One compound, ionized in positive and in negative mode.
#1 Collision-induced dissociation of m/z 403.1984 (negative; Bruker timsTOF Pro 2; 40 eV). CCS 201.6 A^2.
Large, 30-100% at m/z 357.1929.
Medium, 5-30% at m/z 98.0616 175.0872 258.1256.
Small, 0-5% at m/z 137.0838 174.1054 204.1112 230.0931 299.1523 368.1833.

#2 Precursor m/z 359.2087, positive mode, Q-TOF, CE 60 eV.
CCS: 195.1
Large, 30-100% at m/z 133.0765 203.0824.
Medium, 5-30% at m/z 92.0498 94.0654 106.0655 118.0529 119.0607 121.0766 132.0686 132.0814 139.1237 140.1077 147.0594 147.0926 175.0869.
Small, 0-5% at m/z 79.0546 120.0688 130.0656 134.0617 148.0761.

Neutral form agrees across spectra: 358.2002 from 403.1984 as [M+HCOO]-; 358.2014 from 359.2087 as [M+H]+.
1. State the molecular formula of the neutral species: C19H26N4O3
2. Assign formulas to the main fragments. from the [M+HCOO]- precursor, 357.1929 C19H25N4O3-, 258.1256 C14H16N3O2-, 175.0872 C10H11N2O-, 98.0616 C5H8NO-
3. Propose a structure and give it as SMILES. CC(CNC(=O)c1ccc2c(c1)NC(=O)CCN2C)N1CCCCC1=O
